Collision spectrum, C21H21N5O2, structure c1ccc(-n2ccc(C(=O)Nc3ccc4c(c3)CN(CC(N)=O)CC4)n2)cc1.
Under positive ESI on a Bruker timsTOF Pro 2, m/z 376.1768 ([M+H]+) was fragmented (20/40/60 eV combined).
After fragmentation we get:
Low abundance | 187.0874 [C11H11N2O+]
Less abundant | 116.0501 [C8H6N+]
Abundant | 171.0562 [C10H7N2O+]; 331.1569 [C20H19N4O+]; 376.1776 [C21H22N5O2+]
